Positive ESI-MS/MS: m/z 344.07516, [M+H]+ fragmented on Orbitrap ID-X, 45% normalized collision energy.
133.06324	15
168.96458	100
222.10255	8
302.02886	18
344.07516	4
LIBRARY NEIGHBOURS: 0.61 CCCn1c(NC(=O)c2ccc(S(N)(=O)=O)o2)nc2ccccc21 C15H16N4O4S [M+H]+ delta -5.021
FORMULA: C17H18BrN3
NEUTRAL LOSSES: C3H6 (propene) to 302.02886
SMILES: CC(C)n1c(NCc2ccc(Br)cc2)nc2ccccc21
NAME: N-[(4-BROMOPHENYL)METHYL]-1-(PROPAN-2-YL)-1H-1,3-BENZODIAZOL-2-AMINE
